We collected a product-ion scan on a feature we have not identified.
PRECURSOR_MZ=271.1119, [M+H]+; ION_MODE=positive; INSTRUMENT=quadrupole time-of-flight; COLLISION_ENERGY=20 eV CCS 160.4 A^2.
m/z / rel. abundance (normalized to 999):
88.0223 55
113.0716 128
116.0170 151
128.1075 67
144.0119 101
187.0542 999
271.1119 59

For [M+H]+ the neutral molecule weighs 271.1119 - 1.0073 = 270.1046.
10 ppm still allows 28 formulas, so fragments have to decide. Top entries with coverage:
C10H12F2N6O +2.1 ppm, 82%
C12H18N2O3S +3.0 ppm, 96%
C7H19ClN6OS +6.2 ppm, 90%
Most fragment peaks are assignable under C12H18N2O3S, so it is kept (+3.0 ppm, RDBE 5).
Diagnostic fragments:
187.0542 C7H11N2O2S+, loss of C5H8O
144.0119 C5H6NO2S+, loss of C7H13NO
128.1075 C7H14NO+, loss of C5H5NO2S
116.0170 C4H6NOS+, loss of C8H13NO2
113.0716 C5H9N2O+, loss of C7H10O2S
88.0223 C3H6NS+, loss of C9H13NO3
Explained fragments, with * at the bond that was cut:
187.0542 *CCN(*)C(=O)CN1CSCC1=O
144.0119 *C(=O)CN1CSCC1=O
128.1075 *N1CCOCC1C1CC1
116.0170 *CN1CSCC1=O
The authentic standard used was 3-[2-(3-cyclopropylmorpholin-4-yl)-2-oxoethyl]-1,3-thiazolidin-4-one, C12H18N2O3S, SMILES C1CN(C(=O)CN2CSCC2=O)C(C2CC2)CO1.
